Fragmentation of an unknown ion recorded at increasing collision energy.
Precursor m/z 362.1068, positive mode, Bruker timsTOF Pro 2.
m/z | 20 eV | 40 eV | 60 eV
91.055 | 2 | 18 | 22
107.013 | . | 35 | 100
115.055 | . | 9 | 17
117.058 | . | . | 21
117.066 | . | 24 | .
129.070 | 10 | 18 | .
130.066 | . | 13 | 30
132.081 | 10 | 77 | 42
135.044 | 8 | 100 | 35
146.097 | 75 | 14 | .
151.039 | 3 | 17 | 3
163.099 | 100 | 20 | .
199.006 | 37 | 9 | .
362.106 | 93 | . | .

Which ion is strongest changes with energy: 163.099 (C10H13NO+) at the low end, 107.013 (C6H3O2+) at the high end.
Question: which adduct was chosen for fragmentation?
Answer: [M+H]+
Question: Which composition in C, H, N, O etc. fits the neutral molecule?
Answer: C18H19NO5S
Question: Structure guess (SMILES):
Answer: O=S(=O)(c1ccc2c(c1)OCCO2)N1CCOC(c2ccccc2)C1
